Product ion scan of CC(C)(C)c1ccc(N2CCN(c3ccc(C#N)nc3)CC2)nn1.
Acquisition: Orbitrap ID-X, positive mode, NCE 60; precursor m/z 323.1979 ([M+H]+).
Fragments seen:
strong (>30%): 148.0867 [C8H10N3+] 150.1024 [C8H12N3+] 162.1026 [C9H12N3+] 163.1103 [C9H13N3+] 178.1339 [C10H16N3+]
medium (5-30%): 57.0697 [C4H9+] 121.0758 [C7H9N2+] 122.0711 [C6H8N3+] 122.0835 [C7H10N2+] 130.0398 [C7H4N3+] 146.0712 [C8H8N3+] 158.0711 [C9H8N3+] 185.0821 [C10H9N4+] 189.1259 [C11H15N3+] 204.1498 [C12H18N3+] 293.1513 [C16H17N6+] 307.1669 [C17H19N6+] 308.1748 [C17H20N6+] 323.1981 [C18H23N6+]
